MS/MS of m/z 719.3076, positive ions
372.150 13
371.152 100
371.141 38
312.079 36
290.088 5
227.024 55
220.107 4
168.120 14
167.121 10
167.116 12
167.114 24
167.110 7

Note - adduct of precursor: [2M+Na]+. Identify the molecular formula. C17H21FN4O3. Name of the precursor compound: 2-{N-ethyl-1-[1-(2-fluorophenyl)-4-hydroxy-1H-pyrazol-3-yl]formamido}-N-(propan-2-yl)acetamide. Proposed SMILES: CCN(CC(=O)NC(C)C)C(=O)c1nn(-c2ccccc2F)cc1O. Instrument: Bruker timsTOF Pro 2. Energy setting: 60 eV. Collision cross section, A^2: 258.9.
